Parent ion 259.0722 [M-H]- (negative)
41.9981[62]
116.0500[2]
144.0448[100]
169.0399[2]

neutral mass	260.0797
formula	C13H12N2O4
smiles	O=C(O)CCNC(=O)c1cc2ccccc2c(=O)[nH]1
instrument	Orbitrap ID-X
collision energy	NCE 60%
